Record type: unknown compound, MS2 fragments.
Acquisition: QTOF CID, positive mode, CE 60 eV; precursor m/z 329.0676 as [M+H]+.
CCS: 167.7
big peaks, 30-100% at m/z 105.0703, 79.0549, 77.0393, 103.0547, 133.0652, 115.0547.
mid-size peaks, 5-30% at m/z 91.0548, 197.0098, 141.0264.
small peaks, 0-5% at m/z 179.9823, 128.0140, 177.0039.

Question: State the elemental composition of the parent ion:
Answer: C15H13ClF3N2O+
Question: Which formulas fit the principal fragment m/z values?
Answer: 133.0652 C9H9O+, 115.0547 C9H7+, 105.0703 C8H9+, 103.0547 C8H7+, 91.0548 C7H7+
Question: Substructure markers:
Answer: 91.0548 = benzyl/tropylium
Question: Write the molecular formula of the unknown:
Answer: C15H12ClF3N2O
Question: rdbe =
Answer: 9
Question: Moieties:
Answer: alcohol; aniline nitrogen; benzene ring; pyridine; trifluoromethyl; aryl chloride
Question: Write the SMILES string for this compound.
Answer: OC1Cc2ccccc2C1Nc1ncc(C(F)(F)F)cc1Cl
